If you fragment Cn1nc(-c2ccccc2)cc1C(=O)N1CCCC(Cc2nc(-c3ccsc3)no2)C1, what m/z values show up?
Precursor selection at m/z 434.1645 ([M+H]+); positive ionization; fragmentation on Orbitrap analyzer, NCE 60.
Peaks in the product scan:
intense, >30%: 185.071. moderate, 5-30%: 116.049 157.076. faint, <5%: 150.996.
